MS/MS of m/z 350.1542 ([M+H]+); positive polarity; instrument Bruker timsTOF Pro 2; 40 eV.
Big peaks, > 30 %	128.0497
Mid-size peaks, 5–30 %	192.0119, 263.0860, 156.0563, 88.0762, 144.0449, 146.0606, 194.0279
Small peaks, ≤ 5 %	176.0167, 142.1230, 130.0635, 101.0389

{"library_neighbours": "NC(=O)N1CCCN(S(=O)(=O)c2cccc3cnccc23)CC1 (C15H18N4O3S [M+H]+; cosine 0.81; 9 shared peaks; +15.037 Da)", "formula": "C17H23N3O3S", "fragments": "263.0860 C13H15N2O2S+, 194.0279 C9H8NO2S+, 192.0119 C9H6NO2S+, 128.0497 C9H6N+, 88.0762 C4H10NO+", "neutral_losses": "C4H9NO (morpholine) to 263.0860", "name": "N-[2-methyl-2-(morpholin-4-yl)propyl]isoquinoline-5-sulfonamide", "smiles": "CC(C)(CNS(=O)(=O)c1cccc2cnccc12)N1CCOCC1"}
